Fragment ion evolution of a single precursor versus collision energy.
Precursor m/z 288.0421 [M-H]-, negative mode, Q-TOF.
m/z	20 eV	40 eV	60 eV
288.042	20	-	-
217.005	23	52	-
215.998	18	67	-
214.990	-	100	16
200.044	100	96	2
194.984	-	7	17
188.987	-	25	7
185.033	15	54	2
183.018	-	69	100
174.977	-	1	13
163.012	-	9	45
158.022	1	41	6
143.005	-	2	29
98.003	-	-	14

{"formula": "C11H10F3N3OS", "smiles": "Cc1cc(C(F)(F)F)c(C#N)c(SC(C)C(N)=O)n1"}
